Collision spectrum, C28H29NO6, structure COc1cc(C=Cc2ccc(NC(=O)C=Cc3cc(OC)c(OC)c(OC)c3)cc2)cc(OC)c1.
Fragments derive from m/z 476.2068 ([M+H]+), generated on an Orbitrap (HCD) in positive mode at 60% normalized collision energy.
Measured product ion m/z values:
m/z 119.0854,10%[C9H11+] 130.0412,8%[C9H6O+] 135.0437,9%[C8H7O2+] 147.0439,27%[C9H7O2+] 161.0599,9%[C10H9O2+] 162.0675,36%[C10H10O2+] 163.0388,33%[C9H7O3+] 175.0390,22%[C10H7O3+] 176.0468,9%[C10H8O3+] 177.0549,10%[C10H9O3+] 178.0626,37%[C10H10O3+] 190.0625,100%[C11H10O3+] 191.0340,34% 193.0861,60%[C11H13O3+] 206.0576,31%[C11H10O4+] 221.0812,36%[C12H13O4+]
